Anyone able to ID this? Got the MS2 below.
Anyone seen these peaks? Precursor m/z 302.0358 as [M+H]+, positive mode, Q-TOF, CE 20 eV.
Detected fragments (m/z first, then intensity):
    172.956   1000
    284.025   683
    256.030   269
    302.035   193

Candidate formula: C13H13Cl2NO3
SMILES: O=C(O)C1CCCN(C(=O)c2c(Cl)cccc2Cl)C1
